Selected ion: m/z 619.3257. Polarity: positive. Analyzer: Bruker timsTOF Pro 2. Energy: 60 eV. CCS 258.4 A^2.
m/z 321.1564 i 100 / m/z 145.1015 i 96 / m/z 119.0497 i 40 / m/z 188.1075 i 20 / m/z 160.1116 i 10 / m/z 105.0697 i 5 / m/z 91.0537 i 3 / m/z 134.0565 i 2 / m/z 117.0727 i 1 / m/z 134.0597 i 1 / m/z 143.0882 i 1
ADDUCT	[2M+Na]+
FORMULA	C18H22N2O2
FRAGMENTS	188.1075 C12H14NO+; 160.1116 C11H14N+; 145.1015 C11H13+
SMILES	Cc1cccc(C2CCCN2C(=O)c2cc(C(C)C)on2)c1
